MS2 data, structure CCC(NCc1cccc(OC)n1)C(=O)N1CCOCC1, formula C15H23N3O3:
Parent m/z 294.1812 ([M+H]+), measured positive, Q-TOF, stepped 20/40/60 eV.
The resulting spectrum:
77.039 | 72
79.042 | 37
79.055 | 39
92.050 | 37
94.066 | 48
107.037 | 44
122.061 | 522
162.092 | 44
179.119 | 1000
294.182 | 167
